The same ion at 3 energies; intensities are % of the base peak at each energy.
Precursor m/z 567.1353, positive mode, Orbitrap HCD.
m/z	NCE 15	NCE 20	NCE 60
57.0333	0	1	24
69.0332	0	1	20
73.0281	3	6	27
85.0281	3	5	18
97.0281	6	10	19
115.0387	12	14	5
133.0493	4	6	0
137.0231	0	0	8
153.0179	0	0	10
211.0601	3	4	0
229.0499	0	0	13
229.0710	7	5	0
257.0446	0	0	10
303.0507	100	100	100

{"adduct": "[M+H]+", "fragments": "303.0507 C15H11O7+; 115.0387 C5H7O3+; 97.0281 C5H5O2+; 85.0281 C4H5O2+; 73.0281 C3H5O2+; 69.0332 C4H5O+; 57.0333 C3H5O+", "formula": "C25H26O15", "class": "Phenylpropanoids and polyketides > Flavonoids > Flavonoid glycosides", "smiles": "OC1COC(OC2C(Oc3c(-c4ccc(O)c(O)c4)oc4cc(O)cc(O)c4c3=O)OC(CO)C2O)C(O)C1O", "name": "Quercetin 3-xylosyl-(1->2)-alpha-L-arabinofuranoside", "reported_from": "Persoonia gunnii, Cenarrhenes nitida, Bellendena montana, Andromeda polifolia"}
